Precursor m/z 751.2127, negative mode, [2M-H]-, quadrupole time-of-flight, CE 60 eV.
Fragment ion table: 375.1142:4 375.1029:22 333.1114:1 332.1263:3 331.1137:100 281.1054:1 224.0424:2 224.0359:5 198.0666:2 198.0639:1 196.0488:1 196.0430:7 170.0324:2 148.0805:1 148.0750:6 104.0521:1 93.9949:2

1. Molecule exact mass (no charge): 376.1093
2. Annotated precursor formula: C36H39N4O10S2-
3. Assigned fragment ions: 196.0430 C9H10NO2S-; 148.0750 C9H10NO-
4. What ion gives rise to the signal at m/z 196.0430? C9H10NO2S-
5. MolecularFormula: C18H20N2O5S
6. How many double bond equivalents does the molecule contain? 10
7. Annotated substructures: carboxylic acid, amide, sulfonamide, benzene ring
8. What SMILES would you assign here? CNS(=O)(=O)c1ccc(CCC(=O)NCc2ccc(C(=O)O)cc2)cc1
